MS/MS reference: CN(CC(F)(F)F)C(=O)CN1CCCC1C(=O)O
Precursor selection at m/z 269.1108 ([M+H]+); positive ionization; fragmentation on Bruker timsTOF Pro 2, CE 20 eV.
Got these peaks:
82.065:2[C5H8N+] 100.076:5[C5H10NO+] 128.072:82[C6H10NO2+] 223.106:100[C9H14F3N2O+] 269.111:36[C10H16F3N2O3+]
Ion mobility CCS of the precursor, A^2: 154.5
